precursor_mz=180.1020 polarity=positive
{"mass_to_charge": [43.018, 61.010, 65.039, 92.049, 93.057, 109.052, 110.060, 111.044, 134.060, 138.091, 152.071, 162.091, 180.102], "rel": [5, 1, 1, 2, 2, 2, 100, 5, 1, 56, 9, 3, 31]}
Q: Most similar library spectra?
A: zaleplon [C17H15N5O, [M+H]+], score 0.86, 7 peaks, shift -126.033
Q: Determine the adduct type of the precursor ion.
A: [M+H]+
Q: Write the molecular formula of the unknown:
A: C10H13NO2
Q: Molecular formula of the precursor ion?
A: C10H14NO2+
Q: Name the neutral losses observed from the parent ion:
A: C2H4 (ethylene) to 152.071; C2H2O (ketene) to 138.091
Q: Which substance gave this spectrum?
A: phenacetin
Q: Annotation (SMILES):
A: CCOc1ccc(NC(C)=O)cc1
Q: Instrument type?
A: Orbitrap ID-X
Q: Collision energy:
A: NCE 30%
